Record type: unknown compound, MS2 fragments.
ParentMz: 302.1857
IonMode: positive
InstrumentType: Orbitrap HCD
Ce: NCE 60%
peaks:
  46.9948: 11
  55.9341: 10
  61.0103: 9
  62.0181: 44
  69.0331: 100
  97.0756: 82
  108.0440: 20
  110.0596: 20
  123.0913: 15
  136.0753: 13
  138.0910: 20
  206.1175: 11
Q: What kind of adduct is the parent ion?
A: [M+H]+
Q: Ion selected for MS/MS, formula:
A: C17H24N3O2+
Q: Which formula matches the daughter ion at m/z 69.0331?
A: C4H5O+
Q: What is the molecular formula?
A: C17H23N3O2
Q: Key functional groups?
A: amide; benzene ring; pyrazole
Q: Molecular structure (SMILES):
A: CCOc1ccc(NC(=O)CC(C)n2nc(C)cc2C)cc1
